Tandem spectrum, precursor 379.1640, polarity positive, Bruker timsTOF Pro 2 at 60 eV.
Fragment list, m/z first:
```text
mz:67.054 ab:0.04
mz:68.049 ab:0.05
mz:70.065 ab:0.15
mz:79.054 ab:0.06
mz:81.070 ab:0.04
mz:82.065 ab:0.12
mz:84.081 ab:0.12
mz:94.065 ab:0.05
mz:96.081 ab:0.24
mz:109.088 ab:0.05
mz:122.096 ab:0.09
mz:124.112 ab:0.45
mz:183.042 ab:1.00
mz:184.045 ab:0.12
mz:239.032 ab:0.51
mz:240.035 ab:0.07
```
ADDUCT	[M+H]+
NEUTRAL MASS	378.1555
PRECURSOR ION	C20H22F3N2O2+
FRAGMENTS	239.032 C12H6F3O2+; 183.042 C10H6F3+; 124.112 C8H14N+; 96.081 C6H10N+; 70.065 C4H8N+
DIAGNOSTIC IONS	84.081 = tetrahydropyridinium (piperidine type)
FORMULA	C20H21F3N2O2
RDBE	10
GROUPS	amide, tertiary amine, benzene ring, piperidine, furan, trifluoromethyl
SMILES	O=C(NC1CCN(C2CC2)CC1)c1ccc(-c2cccc(C(F)(F)F)c2)o1
